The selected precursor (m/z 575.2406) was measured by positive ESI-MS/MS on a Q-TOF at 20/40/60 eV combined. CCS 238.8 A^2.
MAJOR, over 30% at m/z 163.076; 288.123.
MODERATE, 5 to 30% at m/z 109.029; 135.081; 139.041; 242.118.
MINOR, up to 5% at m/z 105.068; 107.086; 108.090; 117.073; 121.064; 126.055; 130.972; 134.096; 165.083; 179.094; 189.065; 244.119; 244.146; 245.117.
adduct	[2M+H]+
neutral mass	287.1158
precursor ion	C32H35N2O8+
fragments	288.123 C16H18NO4+; 242.118 C15H16NO2+; 163.076 C10H11O2+
formula	C16H17NO4
rdbe	9
groups	carboxylic acid, amide, benzene ring, furan
smiles	Cc1ccc(C(=O)NC(C(=O)O)c2ccc(C)c(C)c2)o1
